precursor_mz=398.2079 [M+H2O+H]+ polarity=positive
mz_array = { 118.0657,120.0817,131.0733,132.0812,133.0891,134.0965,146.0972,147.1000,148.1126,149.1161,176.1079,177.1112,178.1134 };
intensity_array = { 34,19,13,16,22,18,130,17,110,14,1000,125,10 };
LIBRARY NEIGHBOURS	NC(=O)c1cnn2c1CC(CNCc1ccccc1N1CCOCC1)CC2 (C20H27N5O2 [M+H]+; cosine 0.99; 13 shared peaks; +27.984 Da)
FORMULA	C22H25N3O3
FRAGMENTS	176.1079 C11H14NO+; 148.1126 C10H14N+; 146.0972 C10H12N+
SMILES	CN(CCN1C(=O)c2ccccc2C1=O)Cc1ccccc1N1CCOCC1
INSTRUMENT	Bruker timsTOF Pro 2
COLLISION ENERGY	40 eV
CCS	190.8
